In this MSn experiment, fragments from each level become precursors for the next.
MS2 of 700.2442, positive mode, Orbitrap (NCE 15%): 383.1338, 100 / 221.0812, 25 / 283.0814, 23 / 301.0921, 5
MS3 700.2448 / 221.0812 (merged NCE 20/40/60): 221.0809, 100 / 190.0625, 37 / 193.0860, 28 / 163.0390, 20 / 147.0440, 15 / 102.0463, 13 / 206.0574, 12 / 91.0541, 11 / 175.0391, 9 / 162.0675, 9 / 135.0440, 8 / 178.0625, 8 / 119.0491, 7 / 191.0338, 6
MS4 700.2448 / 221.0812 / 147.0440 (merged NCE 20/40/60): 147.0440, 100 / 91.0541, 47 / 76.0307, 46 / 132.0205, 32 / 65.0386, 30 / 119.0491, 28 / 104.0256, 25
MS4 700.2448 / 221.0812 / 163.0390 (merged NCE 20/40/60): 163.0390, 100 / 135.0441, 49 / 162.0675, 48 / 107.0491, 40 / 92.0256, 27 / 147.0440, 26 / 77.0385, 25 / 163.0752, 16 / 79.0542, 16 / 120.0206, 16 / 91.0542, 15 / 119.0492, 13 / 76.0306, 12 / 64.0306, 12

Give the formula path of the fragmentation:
C31H42NO17+, minus C19H29NO13 gives C12H13O4+, minus C3H6O2 gives C9H7O2+
C31H42NO17+, minus C19H29NO13 gives C12H13O4+, minus C3H6O gives C9H7O3+
adduct: [M+NH4]+
formula: C31H38O17
smiles: COc1cc(C=CC(=O)OC2C(O)C(CO)OC2(CO)OC2OC(COC(=O)c3ccc(O)cc3)C(O)C(O)C2O)cc(OC)c1OC
name: Tenuifoliside A
